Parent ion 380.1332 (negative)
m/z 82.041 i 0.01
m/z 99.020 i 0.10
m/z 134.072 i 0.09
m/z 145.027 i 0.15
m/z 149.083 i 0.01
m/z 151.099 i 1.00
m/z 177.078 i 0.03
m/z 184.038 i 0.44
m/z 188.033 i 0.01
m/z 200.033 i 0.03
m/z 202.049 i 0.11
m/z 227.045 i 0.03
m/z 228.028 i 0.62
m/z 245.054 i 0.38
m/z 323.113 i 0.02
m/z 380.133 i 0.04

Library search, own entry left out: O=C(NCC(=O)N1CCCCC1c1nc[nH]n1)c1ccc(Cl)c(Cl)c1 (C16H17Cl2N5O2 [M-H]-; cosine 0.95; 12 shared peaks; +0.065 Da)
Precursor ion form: [M-H]-
Which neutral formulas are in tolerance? C17H18F3N5O2 (-2.1 ppm), C16H26Cl2FN3O2 (+4.9 ppm), C12H26F3N3O3S2 (+9.7 ppm); 98 CHNOPSFCl formulas within 10 ppm
Give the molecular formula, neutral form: C17H18F3N5O2
Fragment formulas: 245.054 C10H8F3N2O2-; 228.028 C10H5F3NO2-; 184.038 C9H5F3N-; 151.099 C7H11N4-; 145.027 C7H4F3-
Putative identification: N-{2-oxo-2-[2-(1H-1,2,4-triazol-3-yl)piperidin-1-yl]ethyl}-4-(trifluoromethyl)benzamide
Candidate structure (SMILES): C1(c2nc[nH]n2)CCCCN1C(=O)CNC(=O)c1ccc(C(F)(F)F)cc1
Instrument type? Bruker timsTOF Pro 2
Which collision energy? 40 eV
CCS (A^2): 185.6
